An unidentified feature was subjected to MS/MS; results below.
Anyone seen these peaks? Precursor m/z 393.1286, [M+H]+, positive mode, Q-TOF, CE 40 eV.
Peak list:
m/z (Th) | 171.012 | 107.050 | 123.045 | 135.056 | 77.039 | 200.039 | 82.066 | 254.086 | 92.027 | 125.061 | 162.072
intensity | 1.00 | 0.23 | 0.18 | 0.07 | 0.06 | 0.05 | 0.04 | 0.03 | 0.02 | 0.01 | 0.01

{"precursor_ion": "C19H22FN2O4S+", "formula": "C19H21FN2O4S", "smiles": "COc1ccc(S(=O)(=O)N2CCC(C(=O)Nc3ccc(F)cc3)CC2)cc1"}
